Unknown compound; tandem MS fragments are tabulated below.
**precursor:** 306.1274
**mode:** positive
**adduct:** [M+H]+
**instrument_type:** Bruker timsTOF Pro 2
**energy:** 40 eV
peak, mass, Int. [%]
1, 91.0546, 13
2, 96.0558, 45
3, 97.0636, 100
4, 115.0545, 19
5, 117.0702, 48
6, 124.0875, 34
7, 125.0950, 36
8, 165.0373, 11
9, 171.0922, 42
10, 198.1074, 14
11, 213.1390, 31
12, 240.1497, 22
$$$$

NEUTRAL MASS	305.1198
PRECURSOR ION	C15H20N3O2S+
FRAGMENTS	124.0875 C6H10N3+, 117.0702 C9H9+, 115.0545 C9H7+, 96.0558 C4H6N3+, 91.0546 C7H7+
DIAGNOSTIC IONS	91.0546 = benzyl/tropylium
FORMULA	C15H19N3O2S
RDBE	8
GROUPS	aniline nitrogen, sulfonamide, benzene ring, pyrazole
SMILES	CCCc1cc(NS(=O)(=O)c2ccc3c(c2)CCC3)n[nH]1
